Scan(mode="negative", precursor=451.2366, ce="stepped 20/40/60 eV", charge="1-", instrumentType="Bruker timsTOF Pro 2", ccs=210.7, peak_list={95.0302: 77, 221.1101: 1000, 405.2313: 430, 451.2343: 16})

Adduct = [M+HCOO]-
Formula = C21H31FN4O3
Name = 4-(4-fluorobenzamido)-N-[2-methyl-2-(morpholin-4-yl)propyl]piperidine-1-carboxamide
Smiles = CC(C)(CNC(=O)N1CCC(NC(=O)c2ccc(F)cc2)CC1)N1CCOCC1
